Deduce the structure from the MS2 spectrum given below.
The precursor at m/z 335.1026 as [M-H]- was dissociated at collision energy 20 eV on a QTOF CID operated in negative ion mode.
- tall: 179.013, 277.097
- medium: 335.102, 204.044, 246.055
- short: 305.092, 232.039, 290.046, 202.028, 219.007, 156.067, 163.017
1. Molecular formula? C14H16F4N2O3
2. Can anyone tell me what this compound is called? 2-{2-[4-fluoro-3-(trifluoromethyl)phenoxy]acetamido}-N,N-dimethylpropanamide
3. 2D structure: CC(NC(=O)COc1ccc(F)c(C(F)(F)F)c1)C(=O)N(C)C
